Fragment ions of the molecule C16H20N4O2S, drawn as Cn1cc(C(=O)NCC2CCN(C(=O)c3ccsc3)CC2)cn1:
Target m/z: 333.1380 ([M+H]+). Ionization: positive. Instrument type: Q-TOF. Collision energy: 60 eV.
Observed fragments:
82.030   2 [C4H4NO+]
82.996   14 [C4H3S+]
98.097   4 [C6H12N+]
109.041   100 [C5H5N2O+]
110.991   84 [C5H3OS+]
Ion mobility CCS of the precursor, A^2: 179.2
